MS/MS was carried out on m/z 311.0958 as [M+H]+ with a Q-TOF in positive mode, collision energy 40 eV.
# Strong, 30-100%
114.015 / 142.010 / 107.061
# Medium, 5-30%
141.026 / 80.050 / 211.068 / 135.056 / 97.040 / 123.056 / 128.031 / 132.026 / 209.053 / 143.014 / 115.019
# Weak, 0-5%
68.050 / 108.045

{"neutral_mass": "310.0877", "fragments": "211.068 C10H9F2N2O+, 142.010 C6H2F2NO+, 141.026 C6H3F2N2+, 135.056 C7H7N2O+, 123.056 C6H7N2O+, 114.015 C5H2F2N+, 107.061 C6H7N2+, 97.040 C4H5N2O+", "formula": "C13H12F2N4O3", "groups": "amide; pyridine; pyrazole; aryl fluoride", "smiles": "O=C(NC1COCC1Oc1cn[nH]c1)c1ncc(F)cc1F"}
